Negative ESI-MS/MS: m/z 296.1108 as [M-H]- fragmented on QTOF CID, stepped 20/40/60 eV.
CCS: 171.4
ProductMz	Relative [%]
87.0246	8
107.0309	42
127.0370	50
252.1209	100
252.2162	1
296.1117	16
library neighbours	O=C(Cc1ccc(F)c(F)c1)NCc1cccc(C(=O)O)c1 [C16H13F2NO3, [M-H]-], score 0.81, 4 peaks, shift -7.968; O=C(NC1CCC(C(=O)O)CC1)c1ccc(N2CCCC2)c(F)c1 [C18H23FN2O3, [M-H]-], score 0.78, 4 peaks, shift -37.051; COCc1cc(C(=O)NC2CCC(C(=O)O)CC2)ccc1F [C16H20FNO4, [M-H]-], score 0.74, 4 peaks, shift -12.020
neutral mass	297.1176
candidate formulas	C15H17F2NO3 (+1.4 ppm), C11H24NO4PS (+5.8 ppm), C8H14F3N7O2 (+6.6 ppm), C13H14F3N5 (-6.9 ppm); 28 CHNOPSFCl formulas within 10 ppm
formula	C15H17F2NO3
name	2-{1-[4-(difluoromethyl)benzoyl]piperidin-2-yl}acetic acid
smiles	O=C(O)CC1CCCCN1C(=O)c1ccc(C(F)F)cc1
